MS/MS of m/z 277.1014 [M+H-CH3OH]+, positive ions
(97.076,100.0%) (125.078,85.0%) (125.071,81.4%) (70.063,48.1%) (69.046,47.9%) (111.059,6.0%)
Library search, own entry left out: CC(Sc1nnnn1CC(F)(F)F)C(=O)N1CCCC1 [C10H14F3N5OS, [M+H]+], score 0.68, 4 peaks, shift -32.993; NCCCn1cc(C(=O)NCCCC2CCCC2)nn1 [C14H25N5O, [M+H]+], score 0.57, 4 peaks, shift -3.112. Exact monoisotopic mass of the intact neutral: 308.1195. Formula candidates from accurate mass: C15H20N2O3S (+2.8 ppm), C12H18F2N2O5 (+6.4 ppm), C10H20F4N2O2S (+7.1 ppm); 41 CHNOPSFCl formulas within 10 ppm. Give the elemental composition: C15H20N2O3S. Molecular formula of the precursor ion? C14H17N2O2S+. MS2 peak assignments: 125.071 C6H9N2O+, 97.076 C5H9N2+, 70.063 C4H8N+, 69.046 C3H5N2+. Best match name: 1-(2-methoxyethyl)-4-[2-(phenylsulfanyl)acetyl]piperazin-2-one. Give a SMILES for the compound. COCCN1CCN(C(=O)CSc2ccccc2)CC1=O. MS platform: Bruker timsTOF Pro 2. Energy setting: 60 eV. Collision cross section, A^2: 158.3.
